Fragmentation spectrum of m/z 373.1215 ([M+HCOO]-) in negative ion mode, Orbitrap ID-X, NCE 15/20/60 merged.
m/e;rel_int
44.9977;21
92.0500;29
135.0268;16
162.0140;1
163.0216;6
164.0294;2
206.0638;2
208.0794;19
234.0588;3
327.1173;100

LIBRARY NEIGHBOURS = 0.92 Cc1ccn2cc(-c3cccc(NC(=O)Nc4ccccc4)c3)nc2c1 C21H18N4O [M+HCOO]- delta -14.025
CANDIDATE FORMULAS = C10H24N4O4S2 (-1.8 ppm), C10H16N8O5 (-3.3 ppm), C15H22Cl2N4 (+3.5 ppm), C18H20N2O2S (-3.8 ppm), C9H22FN6O2PS (-4.2 ppm); 31 CHNOPSFCl formulas within 5 ppm
FORMULA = C18H20N2O2S
FRAGMENTS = 327.1173 C18H19N2O2S-; 208.0794 C11H14NOS-; 92.0500 C6H6N-
NEUTRAL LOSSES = CH2O2 (formic acid from the adduct) to 327.1173
NAME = N2,N2-DIMETHYL-N5-PHENYL-4,5,6,7-TETRAHYDRO-1-BENZOTHIOPHENE-2,5-DICARBOXAMIDE
SMILES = c1(C(=O)N(C)C)cc2c(s1)CCC(C(=O)Nc1ccccc1)C2
